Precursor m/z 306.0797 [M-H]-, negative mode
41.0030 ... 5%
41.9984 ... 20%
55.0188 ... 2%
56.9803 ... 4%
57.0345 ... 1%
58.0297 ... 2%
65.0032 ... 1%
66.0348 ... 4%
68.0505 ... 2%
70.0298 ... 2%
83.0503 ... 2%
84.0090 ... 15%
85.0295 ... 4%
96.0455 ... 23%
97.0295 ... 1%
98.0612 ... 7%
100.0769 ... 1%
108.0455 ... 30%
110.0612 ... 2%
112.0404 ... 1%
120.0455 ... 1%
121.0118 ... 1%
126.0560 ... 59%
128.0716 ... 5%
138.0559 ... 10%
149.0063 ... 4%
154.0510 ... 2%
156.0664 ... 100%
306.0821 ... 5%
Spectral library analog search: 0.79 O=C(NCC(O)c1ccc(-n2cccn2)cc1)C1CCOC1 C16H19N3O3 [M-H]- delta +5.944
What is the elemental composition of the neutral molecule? C15H17NO4S
For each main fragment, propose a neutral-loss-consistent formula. 156.0664 C7H10NO3-, 126.0560 C6H8NO2-, 108.0455 C6H6NO-, 96.0455 C5H6NO-, 41.9984 CNO-
Any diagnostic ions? 41.9984 = cyanate
2D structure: c1csc(-c2ccc(C(O)CNC(=O)C3CCOC3)o2)c1
Any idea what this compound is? N-{2-hydroxy-2-[5-(thiophen-2-yl)furan-2-yl]ethyl}oxolane-3-carboxamide
Instrument: Orbitrap ID-X, MSn scans merged into one pseudo-MS2
Collision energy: merged NCE 20/30/40/60
